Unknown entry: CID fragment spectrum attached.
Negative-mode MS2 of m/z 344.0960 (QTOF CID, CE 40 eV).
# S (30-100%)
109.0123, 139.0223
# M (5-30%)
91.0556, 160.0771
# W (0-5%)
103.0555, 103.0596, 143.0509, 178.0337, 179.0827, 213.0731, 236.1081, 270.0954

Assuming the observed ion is [M-H]-, M is 344.0960 + 1.0073 = 345.1033 Da.
Formula: C18H19NO4S, -0.6 ppm, RDBE 10 (one of 75 candidates at 10 ppm).
Fragment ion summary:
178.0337 C9H8NOS-, loss of C9H10O3
160.0771 C10H10NO-, loss of C8H8O3S
139.0223 C7H7OS-, loss of C11H11NO3
109.0123 C6H5S-, loss of C12H13NO4
91.0556 C7H7-, loss of C11H11NO4S
Matched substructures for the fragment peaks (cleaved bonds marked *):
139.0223 *c1cc2c(s1)CCOC2
91.0556 *Cc1ccccc1
The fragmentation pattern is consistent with c12cc(C(=O)N(C)C(Cc3ccccc3)C(=O)O)sc1CCOC2, formula C18H19NO4S.
